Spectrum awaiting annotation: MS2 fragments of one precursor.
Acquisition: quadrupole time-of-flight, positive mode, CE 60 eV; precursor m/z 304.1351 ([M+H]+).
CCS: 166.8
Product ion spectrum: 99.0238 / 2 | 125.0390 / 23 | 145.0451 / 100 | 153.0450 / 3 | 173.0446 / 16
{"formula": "C17H18FNO3", "name": "[(2S,4R)-1-(4-fluoronaphthalene-1-carbonyl)-4-methoxypyrrolidin-2-yl]methanol", "smiles": "COC1CC(CO)N(C(=O)c2ccc(F)c3ccccc23)C1"}
